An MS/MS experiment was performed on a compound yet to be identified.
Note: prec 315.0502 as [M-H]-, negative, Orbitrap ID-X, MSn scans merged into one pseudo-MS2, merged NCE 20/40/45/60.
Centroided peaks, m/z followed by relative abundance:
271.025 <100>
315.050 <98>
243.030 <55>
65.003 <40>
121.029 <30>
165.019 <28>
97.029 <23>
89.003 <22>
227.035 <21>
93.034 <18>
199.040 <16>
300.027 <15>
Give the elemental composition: C16H12O7. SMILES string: COc1cc(O)cc2oc(-c3ccc(O)c(O)c3)c(O)c(=O)c12. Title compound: Azaleatin.
